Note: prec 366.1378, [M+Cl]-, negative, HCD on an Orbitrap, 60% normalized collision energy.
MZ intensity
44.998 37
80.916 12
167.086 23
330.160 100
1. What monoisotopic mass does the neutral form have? 331.1685
2. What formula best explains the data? C21H21N3O
3. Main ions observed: 330.160 C21H20N3O-
4. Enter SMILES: Cn1nc2c(c1NC(=O)c1ccc(Cc3ccccc3)cc1)CCC2
